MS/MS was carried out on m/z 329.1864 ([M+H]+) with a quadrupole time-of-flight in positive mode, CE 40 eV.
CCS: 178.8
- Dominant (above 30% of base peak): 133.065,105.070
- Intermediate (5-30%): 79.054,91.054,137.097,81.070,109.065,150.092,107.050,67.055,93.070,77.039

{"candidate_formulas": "C19H24N2O3 (+1.3 ppm), C12H21FN8O2 (+6.0 ppm), C14H30F2N2S2 (-8.3 ppm); 37 CHNOPSFCl formulas within 10 ppm", "formula": "C19H24N2O3", "diagnostic_ions": "91.054 = benzyl/tropylium, 77.039 = phenyl", "smiles": "c1cccc2c1CC(NC(=O)NC1C3CCOC3C13CCC3)CO2"}
